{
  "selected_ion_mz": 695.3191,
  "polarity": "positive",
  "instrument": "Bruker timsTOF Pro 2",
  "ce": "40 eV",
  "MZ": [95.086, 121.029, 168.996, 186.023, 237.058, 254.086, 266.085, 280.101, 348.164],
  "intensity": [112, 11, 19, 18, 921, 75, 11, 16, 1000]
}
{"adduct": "[2M+H]+", "formula": "C19H25NO3S", "fragments": "348.164 C19H26NO3S+, 254.086 C12H16NO3S+, 237.058 C12H13O3S+, 95.086 C7H11+", "rdbe": "8", "smiles": "O=C(NCC1(C2CC2)CC1)c1ccc(S(=O)(=O)C2CCCC2)cc1"}
